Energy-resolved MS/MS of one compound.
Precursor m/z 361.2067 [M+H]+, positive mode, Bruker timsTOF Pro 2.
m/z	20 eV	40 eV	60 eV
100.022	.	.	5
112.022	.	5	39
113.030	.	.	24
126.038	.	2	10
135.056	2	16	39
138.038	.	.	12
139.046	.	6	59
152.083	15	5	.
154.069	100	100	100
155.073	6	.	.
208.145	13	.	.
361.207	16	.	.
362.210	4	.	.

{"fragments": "208.145 C11H18N3O+; 154.069 C8H12NS+; 152.083 C7H10N3O+; 139.046 C7H9NS+; 138.038 C7H8NS+; 135.056 C7H7N2O+", "formula": "C19H28N4OS", "smiles": "CCC(C)(NC(=O)c1cc(C2CC2)n(C(C)(C)C)n1)c1nc(C)cs1"}
